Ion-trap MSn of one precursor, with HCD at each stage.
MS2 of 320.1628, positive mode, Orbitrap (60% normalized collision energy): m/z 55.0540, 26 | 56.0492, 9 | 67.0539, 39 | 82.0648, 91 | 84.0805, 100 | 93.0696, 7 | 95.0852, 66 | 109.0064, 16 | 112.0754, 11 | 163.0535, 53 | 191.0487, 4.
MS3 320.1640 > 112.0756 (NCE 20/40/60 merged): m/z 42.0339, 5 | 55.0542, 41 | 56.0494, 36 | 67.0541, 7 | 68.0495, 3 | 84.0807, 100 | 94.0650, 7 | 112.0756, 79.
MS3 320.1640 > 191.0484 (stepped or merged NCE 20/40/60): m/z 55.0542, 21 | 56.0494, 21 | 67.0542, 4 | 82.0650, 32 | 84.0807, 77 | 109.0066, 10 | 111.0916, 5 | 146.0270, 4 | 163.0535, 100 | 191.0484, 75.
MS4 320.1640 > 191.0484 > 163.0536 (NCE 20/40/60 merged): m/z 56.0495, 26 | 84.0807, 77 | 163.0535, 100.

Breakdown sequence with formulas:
C13H26N3O4S+ -(C7H16N2O3S)-> C6H10NO+
C13H26N3O4S+ -(C7H15NO)-> C6H11N2O3S+ -(CO)-> C5H11N2O2S+
What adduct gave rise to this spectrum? [M+H]+. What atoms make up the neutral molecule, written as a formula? C13H25N3O4S. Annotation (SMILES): NS(=O)(=O)N1CCC(C(=O)NC2CCC(CO)CC2)CC1.
